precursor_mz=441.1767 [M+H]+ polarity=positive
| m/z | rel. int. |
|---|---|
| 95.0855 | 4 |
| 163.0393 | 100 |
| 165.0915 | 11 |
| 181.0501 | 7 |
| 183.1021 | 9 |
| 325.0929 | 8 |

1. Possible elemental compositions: C11H28F3N8O3PS (-0.1 ppm), C22H30ClFN2O2S (-1.4 ppm), C17H25ClN8O4 (+1.6 ppm), C20H24ClF3N6 (-2.0 ppm), C21H28O10 (+2.7 ppm); 102 CHNOPSFCl formulas within 5 ppm
2. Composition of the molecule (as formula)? C21H28O10
3. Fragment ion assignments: 183.1021 C10H15O3+, 165.0915 C10H13O2+, 163.0393 C9H7O3+
4. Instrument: Orbitrap ID-X
5. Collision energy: NCE 20%
